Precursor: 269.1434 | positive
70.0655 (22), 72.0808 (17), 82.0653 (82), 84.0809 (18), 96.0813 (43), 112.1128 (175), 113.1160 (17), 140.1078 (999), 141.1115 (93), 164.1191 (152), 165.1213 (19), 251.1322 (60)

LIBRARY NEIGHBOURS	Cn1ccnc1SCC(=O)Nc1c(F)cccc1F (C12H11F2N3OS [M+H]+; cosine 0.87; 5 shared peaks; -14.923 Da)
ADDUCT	[M+H]+
CANDIDATE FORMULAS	C13H26Cl2O (+0.2 ppm), C12H20N4OS (+1.3 ppm), C14H21ClN2O (+7.0 ppm); 17 CHNOPSFCl formulas within 10 ppm
FORMULA	C12H20N4OS
FRAGMENTS	251.1322 C12H19N4S+; 140.1078 C8H14NO+; 112.1128 C7H14N+; 96.0813 C6H10N+; 82.0653 C5H8N+
RDBE	5
SMILES	CCc1nsc(NCC(C)N2CCCCC2=O)n1
INSTRUMENT	Bruker timsTOF Pro 2
COLLISION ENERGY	40 eV
CCS	160.9
